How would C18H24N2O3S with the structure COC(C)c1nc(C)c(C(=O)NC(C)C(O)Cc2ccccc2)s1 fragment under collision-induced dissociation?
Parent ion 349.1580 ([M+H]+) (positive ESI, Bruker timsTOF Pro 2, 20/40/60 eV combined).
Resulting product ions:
73.0110 (11), 84.0030 (5), 91.0549 (21), 113.0301 (7), 125.0303 (6), 126.0380 (76), 128.0541 (100), 129.0647 (19), 130.0496 (5), 147.0812 (11), 152.0173 (6), 153.0249 (9), 154.0325 (11), 169.0438 (5), 317.1315 (25), 349.1583 (9)
CCS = 189.6
